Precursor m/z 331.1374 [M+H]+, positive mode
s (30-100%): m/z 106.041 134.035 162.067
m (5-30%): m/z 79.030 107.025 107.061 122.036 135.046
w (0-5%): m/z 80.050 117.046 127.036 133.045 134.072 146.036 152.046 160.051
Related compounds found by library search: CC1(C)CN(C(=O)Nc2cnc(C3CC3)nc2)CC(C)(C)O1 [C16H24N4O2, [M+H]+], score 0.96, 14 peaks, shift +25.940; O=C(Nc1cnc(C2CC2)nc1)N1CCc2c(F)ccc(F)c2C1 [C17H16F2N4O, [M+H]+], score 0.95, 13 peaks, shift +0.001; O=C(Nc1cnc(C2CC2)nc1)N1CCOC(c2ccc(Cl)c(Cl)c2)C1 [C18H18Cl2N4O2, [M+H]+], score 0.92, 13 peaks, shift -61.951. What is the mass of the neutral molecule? 330.1292. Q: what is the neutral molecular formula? C17H16F2N4O. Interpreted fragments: 162.067 C8H8N3O+; 134.035 C6H4N3O+; 106.041 C5H4N3+. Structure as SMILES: O=C(Nc1cnc(C2CC2)nc1)N1CCc2c(F)cc(F)cc2C1. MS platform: Bruker timsTOF Pro 2. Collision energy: 60 eV. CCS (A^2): 183.0.
